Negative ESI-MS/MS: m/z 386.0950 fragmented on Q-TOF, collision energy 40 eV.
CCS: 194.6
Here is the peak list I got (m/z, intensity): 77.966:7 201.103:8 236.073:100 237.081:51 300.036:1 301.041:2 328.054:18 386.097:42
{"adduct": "[M-H]-", "formula": "C16H22ClN3O4S", "smiles": "C1CCCCN1C(=O)c1ccc(NS(=O)(=O)N2CC(OC)C2)cc1Cl"}
